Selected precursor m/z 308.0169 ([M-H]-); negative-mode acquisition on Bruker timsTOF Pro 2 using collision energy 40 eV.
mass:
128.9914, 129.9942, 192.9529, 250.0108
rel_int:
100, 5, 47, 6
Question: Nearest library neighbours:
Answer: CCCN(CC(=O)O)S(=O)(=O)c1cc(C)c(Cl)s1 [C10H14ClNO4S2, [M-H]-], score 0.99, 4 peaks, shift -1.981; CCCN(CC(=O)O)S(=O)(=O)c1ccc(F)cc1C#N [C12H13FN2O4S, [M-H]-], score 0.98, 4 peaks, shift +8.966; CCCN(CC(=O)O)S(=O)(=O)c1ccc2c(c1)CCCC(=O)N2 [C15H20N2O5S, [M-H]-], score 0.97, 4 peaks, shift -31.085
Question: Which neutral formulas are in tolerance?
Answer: C11H13ClFNO4S (+1.3 ppm), C10H13FNO5PS (+1.8 ppm), C8H17ClFNO4S2 (-9.6 ppm); 75 CHNOPSFCl formulas within 10 ppm
Question: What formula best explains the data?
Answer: C11H13ClFNO4S
Question: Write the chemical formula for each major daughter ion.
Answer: 250.0108 C9H10ClFNO2S-; 192.9529 C6H3ClFO2S-; 128.9914 C6H3ClF-
Question: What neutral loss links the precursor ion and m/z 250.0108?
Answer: C2H2O2
Question: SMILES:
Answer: CCCN(CC(=O)O)S(=O)(=O)c1ccc(F)c(Cl)c1
